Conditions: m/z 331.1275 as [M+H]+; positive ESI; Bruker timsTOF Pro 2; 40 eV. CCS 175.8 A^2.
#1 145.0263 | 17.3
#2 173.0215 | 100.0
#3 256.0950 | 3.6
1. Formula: C15H17F3N2O3
2. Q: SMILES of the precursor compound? FC(F)(F)c1cccc(C(=O)N2CCC(C)(NCC(=O)O)C2)c1
